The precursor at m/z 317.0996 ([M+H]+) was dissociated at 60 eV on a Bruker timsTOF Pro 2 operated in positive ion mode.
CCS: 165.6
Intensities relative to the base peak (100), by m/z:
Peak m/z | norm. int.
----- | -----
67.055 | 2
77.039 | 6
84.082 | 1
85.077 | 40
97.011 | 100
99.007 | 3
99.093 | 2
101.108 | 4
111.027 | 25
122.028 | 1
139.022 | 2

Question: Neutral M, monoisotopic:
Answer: 316.0915
Question: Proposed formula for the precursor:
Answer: C13H21N2O3S2+
Question: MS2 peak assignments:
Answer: 111.027 C6H7S+; 101.108 C5H13N2+; 97.011 C5H5S+
Question: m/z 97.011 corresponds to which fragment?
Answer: C5H5S+
Question: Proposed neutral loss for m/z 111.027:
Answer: C7H14N2O3S
Question: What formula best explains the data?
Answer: C13H20N2O3S2
Question: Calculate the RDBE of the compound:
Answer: 5
Question: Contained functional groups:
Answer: amide; sulfonamide; piperazine; thiophene
Question: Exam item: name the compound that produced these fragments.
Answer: 1-[(3S)-4-methanesulfonyl-3-methylpiperazin-1-yl]-3-(thiophen-3-yl)propan-1-one
Question: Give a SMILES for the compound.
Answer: CC1CN(C(=O)CCc2ccsc2)CCN1S(C)(=O)=O
